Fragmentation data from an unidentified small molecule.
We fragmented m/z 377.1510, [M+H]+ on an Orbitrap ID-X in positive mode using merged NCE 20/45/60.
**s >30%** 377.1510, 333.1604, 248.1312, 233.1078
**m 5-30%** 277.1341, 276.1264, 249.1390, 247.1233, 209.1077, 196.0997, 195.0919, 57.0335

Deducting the [M+H]+ adduct from the precursor gives 377.1510 - 1.0073 = 376.1437 Da.
Of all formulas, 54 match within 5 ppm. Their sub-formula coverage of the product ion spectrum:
C15H20N8O2S +1.9 ppm, 88%
C11H25FN4O7S +2.5 ppm, 100%
C13H22FN6O4P +3.5 ppm, 91%
C22H20N2O4 +3.8 ppm, 100%
Coverage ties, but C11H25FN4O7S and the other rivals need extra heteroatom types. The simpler C22H20N2O4 is right (+3.8 ppm; RDBE 14).
So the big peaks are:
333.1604 C21H21N2O2+, loss of carbon dioxide (CO2)
277.1341 C18H17N2O+, loss of C4H4O3
276.1264 C18H16N2O+, loss of C4H5O3
249.1390 C17H17N2+, loss of C5H4O4
248.1312 C17H16N2+, loss of C5H5O4
247.1233 C17H15N2+, loss of C5H6O4
233.1078 C16H13N2+, loss of C6H8O4
Identity: 7-Ethylcamptothecin, C22H20N2O4, structure C1c2c(nc3ccccc3c2CC)-c2cc3c(c(=O)n21)COC(=O)C3(O)CC.
Class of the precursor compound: Camptothecins
